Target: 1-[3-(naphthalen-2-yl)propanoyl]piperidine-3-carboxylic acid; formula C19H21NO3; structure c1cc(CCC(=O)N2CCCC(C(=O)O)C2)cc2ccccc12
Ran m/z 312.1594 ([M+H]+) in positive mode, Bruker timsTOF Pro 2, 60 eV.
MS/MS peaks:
-----
(84.081,18),
(112.077,4),
(115.055,30),
(128.063,4),
(141.071,100),
(153.071,6),
(155.088,3)
-----
Ion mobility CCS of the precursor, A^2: 174.9
